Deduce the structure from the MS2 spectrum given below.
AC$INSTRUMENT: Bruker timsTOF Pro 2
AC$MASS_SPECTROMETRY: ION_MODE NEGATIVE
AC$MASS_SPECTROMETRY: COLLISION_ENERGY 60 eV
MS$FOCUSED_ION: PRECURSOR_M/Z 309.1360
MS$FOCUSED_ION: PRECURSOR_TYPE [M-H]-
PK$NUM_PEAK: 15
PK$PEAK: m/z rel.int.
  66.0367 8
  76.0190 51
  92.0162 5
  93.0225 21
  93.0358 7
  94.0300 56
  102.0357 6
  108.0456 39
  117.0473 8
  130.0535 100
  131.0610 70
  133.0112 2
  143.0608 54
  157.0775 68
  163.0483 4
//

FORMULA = C17H18N4O2
SMILES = O=C(NCCCc1nc2ccccc2[nH]1)c1ccc(OC)nc1
